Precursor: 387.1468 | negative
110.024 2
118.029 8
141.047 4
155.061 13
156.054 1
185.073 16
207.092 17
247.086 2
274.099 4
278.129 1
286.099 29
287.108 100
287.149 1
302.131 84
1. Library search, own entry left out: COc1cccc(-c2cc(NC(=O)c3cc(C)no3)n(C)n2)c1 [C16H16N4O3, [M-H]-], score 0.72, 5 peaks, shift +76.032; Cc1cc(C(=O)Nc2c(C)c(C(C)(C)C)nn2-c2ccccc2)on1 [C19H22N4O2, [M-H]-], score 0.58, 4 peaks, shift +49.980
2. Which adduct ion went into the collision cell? [M-H]-
3. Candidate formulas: C22H20N4O3 (+1.4 ppm), C18H29Cl2F3O (-1.7 ppm), C20H25N2O4P (-2.9 ppm), C20H17FN8 (-5.0 ppm); 115 CHNOPSFCl formulas within 10 ppm
4. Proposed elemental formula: C22H20N4O3
5. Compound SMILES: COc1ccccc1-c1cc(NC(=O)c2cc(C)no2)n(-c2ccc(C)cc2)n1
6. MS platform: Bruker timsTOF Pro 2
7. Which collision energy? 40 eV
8. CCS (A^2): 203.8
